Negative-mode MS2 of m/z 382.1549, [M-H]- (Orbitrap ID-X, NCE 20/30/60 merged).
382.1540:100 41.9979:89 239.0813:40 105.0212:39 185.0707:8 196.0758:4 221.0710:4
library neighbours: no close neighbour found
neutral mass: 383.1634
candidate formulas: C24H21N3O2 (-3.1 ppm), C15H23FN7O2P (-3.4 ppm), C17H21N9S (-4.9 ppm); 41 CHNOPSFCl formulas within 5 ppm
formula: C24H21N3O2
fragments: 239.0813 C14H11N2O2-, 221.0710 C14H9N2O-, 196.0758 C13H10NO-, 185.0707 C11H9N2O-, 105.0212 C6H3NO-, 41.9979 CNO-
smiles: O=C(NCCc1c[nH]c2ccccc12)c1cc2occc2n1Cc1ccccc1
